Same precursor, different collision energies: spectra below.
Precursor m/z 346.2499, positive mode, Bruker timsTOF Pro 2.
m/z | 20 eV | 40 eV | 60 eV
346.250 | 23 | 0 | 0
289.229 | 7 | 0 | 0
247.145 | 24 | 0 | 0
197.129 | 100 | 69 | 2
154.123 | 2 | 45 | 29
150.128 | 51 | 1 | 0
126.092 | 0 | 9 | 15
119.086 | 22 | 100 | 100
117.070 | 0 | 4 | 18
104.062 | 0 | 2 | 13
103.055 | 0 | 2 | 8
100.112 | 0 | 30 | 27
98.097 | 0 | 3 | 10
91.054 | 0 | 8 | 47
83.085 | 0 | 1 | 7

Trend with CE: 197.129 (C10H17N2O2+) dominant early, 119.086 (C9H11+) dominant late.
Selected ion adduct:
[M+H]+
Anyone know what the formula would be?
C20H31N3O2
Annotation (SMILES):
CCc1ccc(CN(C)C(=O)NCCC(=O)N2CCCCCC2)cc1
Q: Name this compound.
1-[3-(azepan-1-yl)-3-oxopropyl]-3-[(4-ethylphenyl)methyl]-3-methylurea
